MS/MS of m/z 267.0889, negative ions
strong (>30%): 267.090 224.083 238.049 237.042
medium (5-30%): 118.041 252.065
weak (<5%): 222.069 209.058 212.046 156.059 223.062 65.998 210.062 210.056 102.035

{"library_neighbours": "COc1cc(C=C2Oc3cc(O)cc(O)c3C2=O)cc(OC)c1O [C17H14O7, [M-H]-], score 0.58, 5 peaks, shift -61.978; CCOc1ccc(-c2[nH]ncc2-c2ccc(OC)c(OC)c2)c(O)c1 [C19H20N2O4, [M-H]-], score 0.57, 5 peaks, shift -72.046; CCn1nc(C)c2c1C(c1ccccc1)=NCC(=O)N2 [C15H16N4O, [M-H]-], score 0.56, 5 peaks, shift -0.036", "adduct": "[M-H]-", "neutral_mass": "268.0960", "formula": "C14H12N4O2", "precursor_ion": "C14H11N4O2-", "smiles": "CCc1cc(-c2nc(-c3ccncc3)no2)cc(=O)[nH]1", "instrument": "Bruker timsTOF Pro 2", "collision_energy": "stepped 20/40/60 eV", "ccs": "166.9"}
